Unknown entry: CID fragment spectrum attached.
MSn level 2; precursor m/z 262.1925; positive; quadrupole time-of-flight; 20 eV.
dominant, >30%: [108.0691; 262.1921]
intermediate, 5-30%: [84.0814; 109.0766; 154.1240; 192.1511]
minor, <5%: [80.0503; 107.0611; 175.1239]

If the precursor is [M+H]+, then M = 262.1925 - 1.0073 = 261.1852 Da.
The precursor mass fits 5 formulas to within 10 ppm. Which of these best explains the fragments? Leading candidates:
C12H24FN3O2 -0.1 ppm, 36%
C13H28NO2P -2.1 ppm, 51%
C14H28ClNO -2.8 ppm, 22%
C15H23N3O +4.3 ppm, 100%
C12H27N3OS -8.7 ppm, 36%
We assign C15H23N3O, which fits the MS/MS peaks best (+4.3 ppm; RDBE = 6).
Explaining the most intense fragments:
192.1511 C11H18N3+, loss of C4H6O
175.1239 C11H15N2+, loss of C4H9NO
154.1240 C9H16NO+, loss of C6H8N2
109.0766 C6H9N2+, loss of C9H15NO
108.0691 C6H8N2+, loss of C9H16NO
84.0814 C5H10N+, loss of C10H14N2O; tetrahydropyridinium (piperidine type)
Substructures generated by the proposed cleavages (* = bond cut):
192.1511 *N1CCC(NCc2ccncc2)CC1
175.1239 *CCC(CC*)NCc1ccncc1
154.1240 *C1CCN(C(=O)C(C)C)CC1
109.0766 *NCc1ccncc1
Candidate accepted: CC(C)C(=O)N1CCC(NCc2ccncc2)CC1, C15H23N3O.
